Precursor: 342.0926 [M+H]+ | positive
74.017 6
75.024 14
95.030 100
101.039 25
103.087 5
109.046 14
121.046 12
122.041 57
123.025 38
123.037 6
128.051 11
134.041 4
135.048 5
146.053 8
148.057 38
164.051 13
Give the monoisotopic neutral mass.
341.0846
Anyone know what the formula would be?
C14H16FN3O4S
Which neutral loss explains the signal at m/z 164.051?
C5H10N2O3S
Output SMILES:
CN(C)C(=O)CNS(=O)(=O)Cc1cc(-c2ccc(F)cc2)no1
Instrument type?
Bruker timsTOF Pro 2
Collision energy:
60 eV
Collision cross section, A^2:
178.5
